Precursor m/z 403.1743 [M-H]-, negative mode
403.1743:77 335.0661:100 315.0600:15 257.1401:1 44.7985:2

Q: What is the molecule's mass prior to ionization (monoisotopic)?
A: 404.1824
Q: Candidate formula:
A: C21H23F3N4O
Q: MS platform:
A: Orbitrap ID-X
Q: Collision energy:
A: 20% (normalized)
